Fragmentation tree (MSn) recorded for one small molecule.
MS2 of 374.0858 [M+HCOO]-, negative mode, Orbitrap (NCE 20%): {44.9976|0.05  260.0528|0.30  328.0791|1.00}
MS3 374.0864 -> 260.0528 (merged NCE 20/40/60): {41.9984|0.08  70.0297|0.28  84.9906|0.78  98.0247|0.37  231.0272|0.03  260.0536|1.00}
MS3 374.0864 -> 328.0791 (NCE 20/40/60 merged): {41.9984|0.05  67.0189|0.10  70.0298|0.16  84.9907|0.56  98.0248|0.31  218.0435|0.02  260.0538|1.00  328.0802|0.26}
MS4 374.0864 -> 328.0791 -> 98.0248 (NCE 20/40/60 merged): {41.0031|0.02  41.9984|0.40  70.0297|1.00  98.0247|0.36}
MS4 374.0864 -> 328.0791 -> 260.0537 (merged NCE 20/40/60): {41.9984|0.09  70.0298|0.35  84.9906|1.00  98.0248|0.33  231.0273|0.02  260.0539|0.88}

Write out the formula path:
C16H15F3NO6- -(C2H7FO4)-> C14H8F2NO2-
C16H15F3NO6- -(CH2O2)-> C15H13F3NO4- -(C11H9F3O2)-> C4H4NO2-
C16H15F3NO6- -(CH2O2)-> C15H13F3NO4- -(C4H4O)-> C11H9F3NO3-
formula: C15H14F3NO4
smiles: CC(O)(CNC(=O)c1ccc(OC(F)(F)F)cc1)c1ccco1
